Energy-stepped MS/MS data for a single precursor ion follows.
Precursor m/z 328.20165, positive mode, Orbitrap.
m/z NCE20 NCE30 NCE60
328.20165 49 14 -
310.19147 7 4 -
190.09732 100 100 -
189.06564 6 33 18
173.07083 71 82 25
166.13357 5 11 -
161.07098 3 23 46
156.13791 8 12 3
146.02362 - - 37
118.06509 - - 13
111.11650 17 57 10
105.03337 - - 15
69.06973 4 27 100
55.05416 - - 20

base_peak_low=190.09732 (C10H12N3O+); base_peak_high=69.06973 (C5H9+)
ADDUCT	[M+H]+
FRAGMENTS	190.09732 C10H12N3O+, 189.06564 C10H9N2O2+, 173.07083 C10H9N2O+, 166.13357 C9H16N3+, 161.07098 C9H9N2O+, 156.13791 C9H18NO+, 118.06509 C8H8N+, 111.11650 C8H15+
FORMULA	C19H25N3O2
SMILES	CC1(C)CCC(C(=O)NCCc2nnc(-c3ccccc3)o2)CC1
